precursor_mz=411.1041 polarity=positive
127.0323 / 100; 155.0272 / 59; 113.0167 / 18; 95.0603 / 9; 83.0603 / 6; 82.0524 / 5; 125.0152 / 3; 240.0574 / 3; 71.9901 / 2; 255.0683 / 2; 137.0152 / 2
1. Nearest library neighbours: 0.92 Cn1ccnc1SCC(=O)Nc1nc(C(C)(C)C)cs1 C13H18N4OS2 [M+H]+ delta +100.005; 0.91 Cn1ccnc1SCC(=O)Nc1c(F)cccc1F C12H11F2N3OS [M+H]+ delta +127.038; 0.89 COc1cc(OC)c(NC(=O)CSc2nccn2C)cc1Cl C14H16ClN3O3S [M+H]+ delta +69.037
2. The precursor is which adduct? [M+H]+
3. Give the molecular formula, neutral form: C21H19ClN4OS
4. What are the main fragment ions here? 155.0272 C6H7N2OS+; 127.0323 C5H7N2S+; 113.0167 C4H5N2S+
5. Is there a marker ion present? 125.0152 = chlorobenzyl
6. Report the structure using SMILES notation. c1(C2=NN(C(=O)CSc3nccn3C)C(c3ccc(Cl)cc3)C2)ccccc1
7. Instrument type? Orbitrap ID-X
8. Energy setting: NCE 60
